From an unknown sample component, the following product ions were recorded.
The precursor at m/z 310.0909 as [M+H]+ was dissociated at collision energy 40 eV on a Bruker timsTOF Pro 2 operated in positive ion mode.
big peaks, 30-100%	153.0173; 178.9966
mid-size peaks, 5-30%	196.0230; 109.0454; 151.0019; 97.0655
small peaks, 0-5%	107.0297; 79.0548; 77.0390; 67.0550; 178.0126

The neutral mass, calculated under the [M+H]+ assumption, is 310.0909 - 1.0073 = 309.0836 Da.
Accurate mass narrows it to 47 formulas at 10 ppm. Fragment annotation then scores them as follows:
C15H16FNO3S +0.4 ppm, 100%
C14H15NO7 -4.0 ppm, 94%
C10H11N7O5 +4.7 ppm, 94%
C8H13F2N7O2S +5.4 ppm, 100%
C11H15F3N3O2P -5.7 ppm, 100%
Coverage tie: C15H16FNO3S and C8H13F2N7O2S. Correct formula C15H16FNO3S, mass error +0.4 ppm, RDBE 8.
Going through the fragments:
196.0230 C9H7FNOS+, loss of C6H10O2
178.9966 C9H4FOS+, loss of C6H13NO2
153.0173 C8H6FS+, loss of C7H11NO3
151.0019 C8H4FS+, loss of C7H13NO3
109.0454 C7H6F+, loss of C8H11NO3S; fluorobenzyl
97.0655 C6H9O+, loss of C9H8FNO2S
Candidate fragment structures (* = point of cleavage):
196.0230 *NC(=O)c1cc2cc(F)ccc2s1
178.9966 *C(=O)c1cc2cc(F)ccc2s1
153.0173 *c1cc2cc(F)ccc2s1
151.0019 *c1cc2cc(F)ccc2s1
The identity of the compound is O=C(NC1(CO)CCOCC1)c1cc2cc(F)ccc2s1, formula C15H16FNO3S.
